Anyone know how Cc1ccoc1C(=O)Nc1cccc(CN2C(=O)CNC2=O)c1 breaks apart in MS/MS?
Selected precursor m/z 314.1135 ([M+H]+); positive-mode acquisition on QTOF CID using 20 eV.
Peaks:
314.114 -> 1.00
214.087 -> 0.61
186.092 -> 0.26
132.045 -> 0.24
83.049 -> 0.14
232.072 -> 0.11
184.076 -> 0.10
109.029 -> 0.09
CCS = 169.6
